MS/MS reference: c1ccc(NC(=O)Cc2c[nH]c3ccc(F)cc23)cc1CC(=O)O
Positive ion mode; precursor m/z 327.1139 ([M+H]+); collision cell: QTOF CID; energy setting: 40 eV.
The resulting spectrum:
#MZ	Relative	assignment
106.0652	0.08	C7H8N+
148.0561	1.00	C9H7FN+
170.0609	0.08
236.0885	0.09
237.0844	0.11	C15H10FN2+
238.0901	0.13
239.0982	0.16	C15H12FN2+
253.1138	0.23	C16H14FN2+
